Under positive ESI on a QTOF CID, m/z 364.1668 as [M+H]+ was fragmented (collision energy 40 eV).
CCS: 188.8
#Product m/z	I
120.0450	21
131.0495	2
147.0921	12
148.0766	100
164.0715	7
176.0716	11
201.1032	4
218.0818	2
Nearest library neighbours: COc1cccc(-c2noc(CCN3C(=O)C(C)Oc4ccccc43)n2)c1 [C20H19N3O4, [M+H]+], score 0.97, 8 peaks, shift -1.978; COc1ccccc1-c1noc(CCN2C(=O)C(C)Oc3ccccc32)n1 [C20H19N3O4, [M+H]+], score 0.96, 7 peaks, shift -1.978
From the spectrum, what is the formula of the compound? C21H21N3O3
Structure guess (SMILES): CCc1ccc(-c2noc(CCN3C(=O)C(C)Oc4ccccc43)n2)cc1
